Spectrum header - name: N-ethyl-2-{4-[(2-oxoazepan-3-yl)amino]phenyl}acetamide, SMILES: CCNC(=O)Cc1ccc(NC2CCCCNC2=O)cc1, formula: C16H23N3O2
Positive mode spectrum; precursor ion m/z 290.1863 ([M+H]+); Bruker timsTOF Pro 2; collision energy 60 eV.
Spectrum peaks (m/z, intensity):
77.039:8 79.055:7 84.081:61 89.039:10 90.047:16 91.055:11 105.070:12 106.066:100 117.070:5 130.066:34 132.081:14 143.073:35 144.045:8 144.081:61 158.097:6 162.092:21 172.113:20 173.120:14 189.102:11 200.108:6
